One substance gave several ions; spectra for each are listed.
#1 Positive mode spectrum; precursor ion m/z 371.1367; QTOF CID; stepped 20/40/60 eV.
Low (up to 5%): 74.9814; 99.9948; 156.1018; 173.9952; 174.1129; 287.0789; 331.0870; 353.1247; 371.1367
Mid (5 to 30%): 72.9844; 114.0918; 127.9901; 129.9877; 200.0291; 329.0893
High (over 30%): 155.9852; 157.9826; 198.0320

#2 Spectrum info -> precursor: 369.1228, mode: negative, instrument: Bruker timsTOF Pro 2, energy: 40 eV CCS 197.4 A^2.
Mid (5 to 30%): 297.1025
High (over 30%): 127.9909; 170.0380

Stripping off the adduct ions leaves 370.1294 from 371.1367 as [M+H]+, 370.1301 from 369.1228 as [M-H]-.
Q: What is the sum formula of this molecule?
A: C17H23ClN2O5
Q: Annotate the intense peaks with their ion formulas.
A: from the [M-H]- precursor, 297.1025 C14H18ClN2O3-, 170.0380 C8H9ClNO-, 127.9909 C5H3ClNO-
Q: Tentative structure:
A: CC(C)Oc1ncc(C(=O)N(CCC(=O)O)C2CCOCC2)cc1Cl
Q: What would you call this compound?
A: 3-{1-[5-chloro-6-(propan-2-yloxy)pyridin-3-yl]-N-(oxan-4-yl)formamido}propanoic acid
